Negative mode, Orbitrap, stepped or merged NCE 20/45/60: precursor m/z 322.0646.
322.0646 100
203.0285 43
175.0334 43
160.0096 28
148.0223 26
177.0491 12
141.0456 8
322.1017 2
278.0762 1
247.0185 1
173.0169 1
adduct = [M-H]-
candidate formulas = C8H19ClFN3O5S (+0.2 ppm), C17H13N3O2S (-3.0 ppm), C8H20F2N3O2PS2 (+5.0 ppm); 38 CHNOPSFCl formulas within 5 ppm
formula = C17H13N3O2S
smiles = Cc1cc(C)c2c(n1)sc1c(=O)n(-c3ccccc3)c(=O)[nH]c12
